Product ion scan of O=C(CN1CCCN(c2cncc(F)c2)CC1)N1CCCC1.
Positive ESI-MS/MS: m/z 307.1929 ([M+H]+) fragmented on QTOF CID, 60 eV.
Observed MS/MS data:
96.0246: 100% = C5H3FN+ | 123.0357: 46% = C6H4FN2+ | 125.0517: 16% = C6H6FN2+ | 149.0513: 17% = C8H6FN2+ | 150.0593: 22% = C8H7FN2+ | 151.0666: 16% = C8H8FN2+ | 163.0673: 15% = C9H8FN2+ | 165.0828: 29% = C9H10FN2+
